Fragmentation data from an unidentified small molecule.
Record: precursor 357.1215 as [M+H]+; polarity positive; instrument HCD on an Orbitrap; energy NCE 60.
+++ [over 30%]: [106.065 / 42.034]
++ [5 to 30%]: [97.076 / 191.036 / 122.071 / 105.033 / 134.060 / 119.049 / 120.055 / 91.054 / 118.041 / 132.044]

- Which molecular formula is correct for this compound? C17H17ClN6O
- Translate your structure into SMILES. c1(Cl)cnn(Cc2ccc(C(=O)NN=Cc3cn(C)nc3C)cc2)c1
